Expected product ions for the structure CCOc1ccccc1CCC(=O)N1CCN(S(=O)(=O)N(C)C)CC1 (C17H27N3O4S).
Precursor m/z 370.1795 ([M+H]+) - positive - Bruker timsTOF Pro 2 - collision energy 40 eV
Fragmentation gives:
#1 149.0602 = 100.0%
#2 135.0809 = 42.4%
#3 107.0494 = 40.8%
#4 149.0384 = 37.9%
#5 121.0652 = 21.6%
#6 91.0543 = 11.5%
#7 85.0762 = 6.7%
#8 194.0964 = 6.4%
#9 107.0860 = 3.6%
#10 83.0606 = 2.9%
#11 151.0348 = 2.2%
